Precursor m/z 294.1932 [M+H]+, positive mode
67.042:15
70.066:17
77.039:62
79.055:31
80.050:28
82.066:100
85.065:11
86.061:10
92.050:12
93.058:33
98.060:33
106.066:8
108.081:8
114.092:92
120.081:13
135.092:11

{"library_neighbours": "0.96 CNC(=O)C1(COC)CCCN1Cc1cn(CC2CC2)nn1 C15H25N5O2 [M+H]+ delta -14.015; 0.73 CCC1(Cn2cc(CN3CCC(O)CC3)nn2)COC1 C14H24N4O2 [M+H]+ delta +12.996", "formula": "C14H23N5O2", "fragments": "114.092 C6H12NO+, 98.060 C5H8NO+, 93.058 C6H7N+, 82.066 C5H8N+, 79.055 C6H7+", "diagnostic_ions": "70.066 = pyrrolinium (proline/pyrrolidine immonium)", "groups": "amide, methoxy, tertiary amine, pyrrolidine", "smiles": "COCC1(C(N)=O)CCCN1Cc1cn(CC2CC2)nn1", "instrument": "Bruker timsTOF Pro 2", "collision_energy": "60 eV", "ccs": "170.9"}
